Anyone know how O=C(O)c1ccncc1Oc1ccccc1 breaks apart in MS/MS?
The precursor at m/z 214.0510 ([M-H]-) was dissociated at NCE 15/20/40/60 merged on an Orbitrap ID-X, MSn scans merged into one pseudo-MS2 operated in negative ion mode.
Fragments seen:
INTENSE (above 30% of base peak): 170.0606 [C11H8NO-], 168.0450 [C11H6NO-]
MODERATE (5-30%): 142.0659 [C10H8N-], 116.0504, 94.0296 [C5H4NO-], 93.0343 [C6H5O-]
FAINT (below 5%): 143.0500, 140.0504 [C10H6N-], 102.0348
